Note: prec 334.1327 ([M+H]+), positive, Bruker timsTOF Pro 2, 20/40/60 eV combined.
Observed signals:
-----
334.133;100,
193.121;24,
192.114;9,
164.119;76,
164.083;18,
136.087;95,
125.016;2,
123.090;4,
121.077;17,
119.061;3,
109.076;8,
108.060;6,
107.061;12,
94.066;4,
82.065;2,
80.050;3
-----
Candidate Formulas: C14H23NO6S (+2.4 ppm), C17H20ClN3O2 (+3.1 ppm), C10H22F2N3O5P (-3.3 ppm), C10H25ClFN5S2 (+9.1 ppm); 57 CHNOPSFCl formulas within 10 ppm
Formula: C17H20ClN3O2
Groups: amide, benzene ring, pyrazole, aryl chloride
Smiles: Cc1cc(OC(C)C(=O)Nc2c3c(nn2C)CCC3)ccc1Cl
